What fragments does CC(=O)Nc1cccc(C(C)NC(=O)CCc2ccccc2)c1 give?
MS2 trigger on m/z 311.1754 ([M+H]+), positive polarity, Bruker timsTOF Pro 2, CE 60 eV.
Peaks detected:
77.0394 182
79.0552 34
91.0550 177
92.0524 41
93.0580 102
93.0708 80
94.0662 91
103.0548 411
105.0705 59
118.0656 93
119.0732 87
120.0813 999
Collision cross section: 173.1
